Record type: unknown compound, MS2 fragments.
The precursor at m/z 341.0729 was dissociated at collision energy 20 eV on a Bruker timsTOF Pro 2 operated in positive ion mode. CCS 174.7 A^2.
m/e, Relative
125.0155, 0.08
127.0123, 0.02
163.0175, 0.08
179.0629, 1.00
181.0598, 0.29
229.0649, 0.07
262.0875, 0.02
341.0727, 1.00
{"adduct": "[M+H]+", "neutral_mass": "340.0648", "formula": "C15H17ClN2O3S", "groups": "benzene ring; aryl chloride", "smiles": "CS(=O)(=O)Cc1noc(C2(c3ccc(Cl)cc3)CCCC2)n1"}
